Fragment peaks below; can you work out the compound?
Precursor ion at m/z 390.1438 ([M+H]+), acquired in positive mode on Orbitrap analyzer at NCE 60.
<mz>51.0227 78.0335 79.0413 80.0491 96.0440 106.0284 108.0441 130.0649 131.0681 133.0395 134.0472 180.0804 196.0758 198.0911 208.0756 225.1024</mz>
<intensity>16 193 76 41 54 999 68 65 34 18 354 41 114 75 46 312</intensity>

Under [M+H]+, neutral M equals 390.1438 - 1.0073 = 389.1365 Da.
Considering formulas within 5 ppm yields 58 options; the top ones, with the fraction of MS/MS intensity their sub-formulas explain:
C16H20N7O3P 0.0 ppm, 100%
C17H20ClN7O2 -0.5 ppm, 100%
C15H16FN9O3 +1.3 ppm, 100%
C12H17F2N9O4 -1.6 ppm, 100%
C22H19N3O4 -2.7 ppm, 100%
Fragment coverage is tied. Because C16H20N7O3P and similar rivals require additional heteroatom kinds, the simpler C22H19N3O4 is chosen (-2.7 ppm; RDBE 15).
Proposed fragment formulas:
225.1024 C14H13N2O+, loss of C8H7NO3
134.0472 C7H6N2O+, loss of C15H14NO3
106.0284 C6H4NO+, loss of C16H16N2O3
79.0413 C5H5N+, loss of C17H15N2O4
78.0335 C5H4N+, loss of C17H16N2O4
Cleaved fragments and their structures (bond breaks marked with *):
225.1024 *C(Cc1ccccc1)NC(=O)c1cccnc1
134.0472 *C(*)NC(=O)c1cccnc1
106.0284 *C(=O)c1cccnc1
79.0413 *c1cccnc1
The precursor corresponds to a C22H19N3O4 species with structure O=C(NC(Cc1ccccc1)C(=O)Nc1ccc2c(c1)OCO2)c1cccnc1.
